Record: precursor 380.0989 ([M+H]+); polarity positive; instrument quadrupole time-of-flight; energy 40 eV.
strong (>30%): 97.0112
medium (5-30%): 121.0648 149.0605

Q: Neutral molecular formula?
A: C18H21NO4S2
Q: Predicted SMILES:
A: CCOc1cccc(C(=O)N(Cc2cccs2)C2CCS(=O)(=O)C2)c1
